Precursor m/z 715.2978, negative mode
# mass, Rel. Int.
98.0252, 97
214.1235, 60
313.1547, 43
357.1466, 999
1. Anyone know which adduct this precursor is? [2M-H]-
2. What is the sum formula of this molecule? C19H22N2O5
3. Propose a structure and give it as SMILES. O=C(NC1(C(=O)O)CCCCC1)c1ccc(CN2C(=O)CCC2=O)cc1
4. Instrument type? Bruker timsTOF Pro 2
5. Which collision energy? 20/40/60 eV combined
6. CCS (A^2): 256.8
